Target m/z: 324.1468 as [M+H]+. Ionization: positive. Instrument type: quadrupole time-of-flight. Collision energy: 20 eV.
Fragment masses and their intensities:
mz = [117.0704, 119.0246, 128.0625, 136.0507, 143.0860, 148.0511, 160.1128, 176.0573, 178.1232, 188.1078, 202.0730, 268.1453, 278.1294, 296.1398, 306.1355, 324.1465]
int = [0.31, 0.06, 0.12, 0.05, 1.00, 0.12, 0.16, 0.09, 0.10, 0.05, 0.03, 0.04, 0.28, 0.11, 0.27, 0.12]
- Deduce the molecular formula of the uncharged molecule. C17H17N5O2
- What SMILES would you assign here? O=C(NCC1CCC(c2ccccc2)O1)c1ccc2[nH]nnc2n1
